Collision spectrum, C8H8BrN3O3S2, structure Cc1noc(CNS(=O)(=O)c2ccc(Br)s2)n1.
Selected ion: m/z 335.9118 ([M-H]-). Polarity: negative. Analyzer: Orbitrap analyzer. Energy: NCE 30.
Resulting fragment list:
41.9981	100;
61.9878	29;
160.9060	9;
335.9113	6;
80.9799	5;
64.9697	3;
224.8679	3
